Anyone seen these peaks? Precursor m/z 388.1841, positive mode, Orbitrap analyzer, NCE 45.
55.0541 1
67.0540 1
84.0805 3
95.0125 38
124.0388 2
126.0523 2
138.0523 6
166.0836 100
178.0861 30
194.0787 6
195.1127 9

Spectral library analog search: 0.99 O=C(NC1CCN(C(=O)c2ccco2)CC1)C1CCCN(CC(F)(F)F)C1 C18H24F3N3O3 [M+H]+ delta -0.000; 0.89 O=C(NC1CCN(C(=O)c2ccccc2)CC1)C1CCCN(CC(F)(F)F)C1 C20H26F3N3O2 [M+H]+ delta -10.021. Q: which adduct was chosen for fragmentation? [M+H]+. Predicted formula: C18H24F3N3O3. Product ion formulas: 195.1127 C10H15N2O2+; 178.0861 C10H12NO2+; 166.0836 C7H11F3N+; 138.0523 C5H7F3N+; 95.0125 C5H3O2+. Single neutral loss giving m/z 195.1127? C8H10F3NO. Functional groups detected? amide, tertiary amine, piperidine, furan, trifluoromethyl. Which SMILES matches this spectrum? c1cc(C(=O)N2CCC(NC(=O)C3CCCN(CC(F)(F)F)C3)CC2)co1.
